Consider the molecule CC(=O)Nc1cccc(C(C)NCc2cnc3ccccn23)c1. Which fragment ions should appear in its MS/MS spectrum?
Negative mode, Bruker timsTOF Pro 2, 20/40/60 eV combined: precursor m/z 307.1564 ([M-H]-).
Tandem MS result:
117.0445	15	C7H5N2-
119.0623	4	C7H7N2-
131.0607	12	C8H7N2-
134.0607	4	C8H8NO-
160.0761	5	C10H10NO-
161.0705	11	C9H9N2O-
161.0845	4
175.0879	12	C10H11N2O-
189.1012	8	C11H13N2O-
307.1572	100	C18H19N4O-
